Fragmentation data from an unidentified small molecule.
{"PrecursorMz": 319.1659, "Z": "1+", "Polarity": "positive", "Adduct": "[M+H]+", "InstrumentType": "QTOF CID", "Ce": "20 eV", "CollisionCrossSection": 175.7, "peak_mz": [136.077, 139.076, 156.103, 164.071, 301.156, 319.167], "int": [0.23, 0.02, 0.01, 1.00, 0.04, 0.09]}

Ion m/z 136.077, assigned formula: C8H10NO+. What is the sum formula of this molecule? C17H22N2O4. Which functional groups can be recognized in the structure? carboxylic acid; amide; pyridine. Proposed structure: Cc1cc(C)c(CC(=O)NC2CC3CC(C(=O)O)CC32)c(=O)[nH]1.
